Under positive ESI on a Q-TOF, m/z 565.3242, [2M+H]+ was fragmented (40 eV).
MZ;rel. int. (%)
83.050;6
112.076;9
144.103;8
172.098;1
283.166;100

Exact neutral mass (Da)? 282.1580. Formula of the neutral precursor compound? C14H22N2O4. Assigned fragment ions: 283.166 C14H23N2O4+; 144.103 C7H14NO2+; 112.076 C6H10NO+; 83.050 C5H7O+. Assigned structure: CC1CC(=O)NC(C(=O)N2CCOC3(CCOC3)C2)C1.
